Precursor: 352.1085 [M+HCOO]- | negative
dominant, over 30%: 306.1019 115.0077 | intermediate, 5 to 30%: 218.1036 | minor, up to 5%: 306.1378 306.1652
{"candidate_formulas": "C13H17N5O2S (0.0 ppm), C14H23Cl2NO2 (-0.9 ppm), C21H13N3 (-2.1 ppm), C8H18ClN9S (+2.8 ppm), C7H20Cl2FN7O (+4.1 ppm); 20 CHNOPSFCl formulas within 5 ppm", "formula": "C13H17N5O2S", "precursor_ion": "C14H18N5O4S-", "neutral_losses": "CH2O2 (formic acid from the adduct) to 306.1019", "smiles": "CCOc1ccc(NC(=O)C(C)Sc2nnnn2C)cc1", "instrument": "Orbitrap ID-X", "collision_energy": "NCE 15"}
